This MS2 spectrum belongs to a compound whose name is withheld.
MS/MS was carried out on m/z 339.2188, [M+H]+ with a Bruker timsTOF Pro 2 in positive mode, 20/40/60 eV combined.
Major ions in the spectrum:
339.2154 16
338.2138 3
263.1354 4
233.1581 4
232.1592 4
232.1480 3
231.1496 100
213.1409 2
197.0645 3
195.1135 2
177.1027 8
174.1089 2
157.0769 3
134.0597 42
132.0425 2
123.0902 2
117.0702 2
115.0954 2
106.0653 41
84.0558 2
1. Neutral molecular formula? C20H26N4O
2. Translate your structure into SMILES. CC1NCCC1C(=O)N1CCc2c(ncn2CCc2ccccc2)C1
